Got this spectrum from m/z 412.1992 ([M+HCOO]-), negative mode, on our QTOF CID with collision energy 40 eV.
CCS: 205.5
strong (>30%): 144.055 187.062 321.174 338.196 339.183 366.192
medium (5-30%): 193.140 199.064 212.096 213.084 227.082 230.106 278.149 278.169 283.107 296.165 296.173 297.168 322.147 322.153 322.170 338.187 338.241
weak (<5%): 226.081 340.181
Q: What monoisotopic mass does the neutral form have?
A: 367.2008
Q: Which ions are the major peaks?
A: 366.192 C20H24N5O2-, 321.174 C19H21N4O-, 144.055 C8H6N3-
Q: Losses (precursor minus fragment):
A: CH2O2 (formic acid from the adduct) to 366.192
Q: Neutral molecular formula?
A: C20H25N5O2
Q: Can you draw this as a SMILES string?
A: O=C1NCCN(C(=O)c2ccc(-n3cnnc3)cc2)C1CC1CCCCC1
